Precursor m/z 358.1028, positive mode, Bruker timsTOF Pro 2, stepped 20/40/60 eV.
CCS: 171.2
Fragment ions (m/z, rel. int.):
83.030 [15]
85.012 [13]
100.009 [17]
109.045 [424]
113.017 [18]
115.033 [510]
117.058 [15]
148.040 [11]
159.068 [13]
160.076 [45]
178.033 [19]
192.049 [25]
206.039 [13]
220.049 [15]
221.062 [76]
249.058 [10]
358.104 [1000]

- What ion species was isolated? [M+H]+
- Composition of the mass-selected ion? C18H17FN3O2S+
- What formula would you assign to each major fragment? 109.045 C7H6F+
- Calculated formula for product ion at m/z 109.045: C7H6F+
- What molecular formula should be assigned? C18H16FN3O2S
- Groups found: amide; benzene ring; aryl fluoride
- State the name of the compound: 4-ethyl-N-{3-[(4-fluorophenyl)methoxy]phenyl}-1,2,3-thiadiazole-5-carboxamide
- Canonical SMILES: c1(CC)nnsc1C(=O)Nc1cccc(OCc2ccc(F)cc2)c1
